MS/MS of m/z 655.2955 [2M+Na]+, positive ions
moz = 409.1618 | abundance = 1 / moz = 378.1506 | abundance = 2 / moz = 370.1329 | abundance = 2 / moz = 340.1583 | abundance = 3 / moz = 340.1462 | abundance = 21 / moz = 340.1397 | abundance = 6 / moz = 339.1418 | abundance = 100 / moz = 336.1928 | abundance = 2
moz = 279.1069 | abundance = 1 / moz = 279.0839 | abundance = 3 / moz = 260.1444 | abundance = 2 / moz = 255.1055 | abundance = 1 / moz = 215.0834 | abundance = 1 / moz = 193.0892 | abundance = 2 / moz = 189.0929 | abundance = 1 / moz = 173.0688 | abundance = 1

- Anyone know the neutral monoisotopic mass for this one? 316.1535
- What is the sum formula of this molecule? C16H20N4O3
- Structural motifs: amide, benzene ring
- Annotated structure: Cc1noc(C(NC(=O)CNC(=O)c2ccccc2)C(C)C)n1
- MS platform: Bruker timsTOF Pro 2
- Which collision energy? stepped 20/40/60 eV
- CCS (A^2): 249.6
